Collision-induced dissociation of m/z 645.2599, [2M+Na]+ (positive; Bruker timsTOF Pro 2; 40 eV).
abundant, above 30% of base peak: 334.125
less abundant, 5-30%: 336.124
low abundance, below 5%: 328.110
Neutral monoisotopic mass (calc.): 311.1355. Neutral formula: C16H22FNO2S.
